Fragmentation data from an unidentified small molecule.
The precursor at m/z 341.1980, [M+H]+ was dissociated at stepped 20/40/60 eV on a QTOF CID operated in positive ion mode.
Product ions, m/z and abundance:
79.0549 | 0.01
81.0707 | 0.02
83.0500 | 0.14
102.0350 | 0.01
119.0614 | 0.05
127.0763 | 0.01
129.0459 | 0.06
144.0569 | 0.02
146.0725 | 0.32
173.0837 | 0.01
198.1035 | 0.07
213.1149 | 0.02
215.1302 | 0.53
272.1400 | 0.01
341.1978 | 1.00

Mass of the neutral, [M+H]+ basis: 341.1980 - 1.0073 = 340.1907 Da
37 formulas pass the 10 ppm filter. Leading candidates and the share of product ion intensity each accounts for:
C12H24N10S +0.3 ppm, 92%
C19H24N4O2 +2.3 ppm, 100%
C17H29N2O3P -2.5 ppm, 95%
C12H21FN10O +6.9 ppm, 93%
C17H23F3N4 +9.5 ppm, 92%
We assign C19H24N4O2, which fits the MS/MS peaks best (+2.3 ppm; RDBE = 10).
Consistent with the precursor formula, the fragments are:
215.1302 C12H15N4+, loss of C7H10O2
198.1035 C12H12N3+, loss of C7H13NO2
146.0725 C8H8N3+, loss of C11H17NO2
129.0459 C8H5N2+, loss of C11H20N2O2
83.0500 C5H7O+, loss of C14H18N4O
Compound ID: 3-(oxolan-3-yl)-N-[3-(pyrrolidin-1-yl)quinoxalin-2-yl]propanamide; molecular formula C19H24N4O2; SMILES O=C(CCC1CCOC1)Nc1nc2ccccc2nc1N1CCCC1
